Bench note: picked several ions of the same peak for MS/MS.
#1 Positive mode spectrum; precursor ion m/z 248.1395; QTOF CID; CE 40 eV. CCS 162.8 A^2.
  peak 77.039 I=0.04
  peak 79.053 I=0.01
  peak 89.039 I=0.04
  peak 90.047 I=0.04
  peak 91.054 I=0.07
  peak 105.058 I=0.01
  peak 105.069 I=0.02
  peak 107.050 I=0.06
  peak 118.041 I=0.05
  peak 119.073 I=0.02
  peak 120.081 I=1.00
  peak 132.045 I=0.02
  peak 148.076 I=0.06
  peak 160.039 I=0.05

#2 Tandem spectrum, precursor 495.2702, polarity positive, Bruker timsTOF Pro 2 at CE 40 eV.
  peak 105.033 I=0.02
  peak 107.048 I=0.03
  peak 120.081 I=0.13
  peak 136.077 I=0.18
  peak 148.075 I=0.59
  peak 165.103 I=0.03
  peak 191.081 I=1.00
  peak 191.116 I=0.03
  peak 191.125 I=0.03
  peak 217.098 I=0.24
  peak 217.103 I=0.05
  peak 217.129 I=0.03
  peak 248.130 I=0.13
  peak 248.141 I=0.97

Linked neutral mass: 247.1322 from 248.1395 as [M+H]+, 247.1315 from 495.2702 as [2M+H]+
Question: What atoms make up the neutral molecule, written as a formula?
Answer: C13H17N3O2
Question: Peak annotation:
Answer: from the [2M+H]+ precursor, 248.141 C13H18N3O2+, 217.098 C12H13N2O2+, 191.081 C10H11N2O2+, 148.075 C9H10NO+, 136.077 C8H10NO+
Question: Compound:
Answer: N-methyl-4-({[(prop-2-en-1-yl)carbamoyl]amino}methyl)benzamide
Question: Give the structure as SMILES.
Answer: C=CCNC(=O)NCc1ccc(C(=O)NC)cc1
